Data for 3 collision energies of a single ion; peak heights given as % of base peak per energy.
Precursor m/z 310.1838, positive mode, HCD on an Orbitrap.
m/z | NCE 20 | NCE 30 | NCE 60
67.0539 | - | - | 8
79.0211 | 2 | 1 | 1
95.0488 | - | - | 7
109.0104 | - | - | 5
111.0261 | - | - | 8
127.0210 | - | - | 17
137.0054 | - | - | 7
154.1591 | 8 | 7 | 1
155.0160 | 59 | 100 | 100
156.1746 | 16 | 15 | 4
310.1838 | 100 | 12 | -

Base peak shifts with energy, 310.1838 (C17H28NO2S+) first, then 155.0160 (C7H7O2S+) at the top of the ramp.
Adduct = [M+H]+
Fragments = 156.1746 C10H22N+, 155.0160 C7H7O2S+, 127.0210 C6H7OS+
Formula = C17H27NO2S
Smiles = Cc1sc(C(=O)O)cc1CN1CCCC(C(C)(C)C)CC1
